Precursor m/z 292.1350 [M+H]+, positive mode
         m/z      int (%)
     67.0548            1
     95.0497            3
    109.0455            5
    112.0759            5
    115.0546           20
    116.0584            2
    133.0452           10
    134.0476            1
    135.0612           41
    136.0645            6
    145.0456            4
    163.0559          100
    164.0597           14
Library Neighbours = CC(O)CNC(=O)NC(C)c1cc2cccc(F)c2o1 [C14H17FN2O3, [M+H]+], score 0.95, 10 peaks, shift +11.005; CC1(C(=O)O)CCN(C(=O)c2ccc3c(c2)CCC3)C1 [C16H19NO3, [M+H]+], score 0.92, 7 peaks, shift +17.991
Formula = C16H18FNO3
Precursor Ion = C16H19FNO3+
Groups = amide, alcohol, benzene ring, furan, aryl fluoride
Smiles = c1cc2oc(C(C)NC(=O)C3CC(C)(O)C3)cc2cc1F
Name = N-[1-(5-fluoro-1-benzofuran-2-yl)ethyl]-3-hydroxy-3-methylcyclobutane-1-carboxamide
Instrument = Bruker timsTOF Pro 2
Collision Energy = 40 eV
Ccs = 173.1
